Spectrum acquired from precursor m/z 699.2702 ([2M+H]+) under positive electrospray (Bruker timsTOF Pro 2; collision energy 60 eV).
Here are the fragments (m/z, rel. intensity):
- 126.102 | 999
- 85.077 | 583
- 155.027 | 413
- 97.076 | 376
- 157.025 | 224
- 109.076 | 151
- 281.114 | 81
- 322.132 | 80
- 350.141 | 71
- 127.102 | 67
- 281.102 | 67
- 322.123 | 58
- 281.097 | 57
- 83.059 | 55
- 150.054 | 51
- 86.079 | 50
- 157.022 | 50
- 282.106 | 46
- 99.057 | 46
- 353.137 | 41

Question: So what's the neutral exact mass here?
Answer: 349.1306
Question: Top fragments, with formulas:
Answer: 155.027 C8H8ClO+; 109.076 C6H9N2+; 97.076 C5H9N2+; 85.077 C4H9N2+; 83.059 C4H7N2+
Question: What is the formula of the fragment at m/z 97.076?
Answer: C5H9N2+
Question: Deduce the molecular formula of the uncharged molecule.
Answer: C16H20ClN5O2
Question: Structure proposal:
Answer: COc1ccc(CCC(=O)N2CC(N)C(n3ccnn3)C2)cc1Cl
